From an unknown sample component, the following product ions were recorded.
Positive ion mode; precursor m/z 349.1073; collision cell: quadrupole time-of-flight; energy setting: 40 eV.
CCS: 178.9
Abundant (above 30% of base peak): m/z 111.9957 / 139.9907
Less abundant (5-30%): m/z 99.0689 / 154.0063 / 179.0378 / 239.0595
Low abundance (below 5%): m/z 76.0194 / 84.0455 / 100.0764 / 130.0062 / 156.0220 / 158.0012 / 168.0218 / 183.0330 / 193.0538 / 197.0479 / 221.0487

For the [M+H]+ case the neutral comes to 349.1073 - 1.0073 = 348.1000 Da.
formula_candidates=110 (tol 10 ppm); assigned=C16H17ClN4O3; error=+3.2 ppm; rdbe=10
Proposed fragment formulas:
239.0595 C11H12ClN2O2+, loss of C5H6N2O
221.0487 C11H10ClN2O+, loss of C5H8N2O2
179.0378 C9H8ClN2+, loss of C7H10N2O3
154.0063 C7H5ClNO+, loss of C9H13N3O2
139.9907 C6H3ClNO+, loss of C10H15N3O2
111.9957 C5H3ClN+, loss of C11H15N3O3
Spectrum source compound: CC1OCCN(C(=O)c2ccc(Cl)cn2)C1c1nc(C2CC2)no1, C16H17ClN4O3.
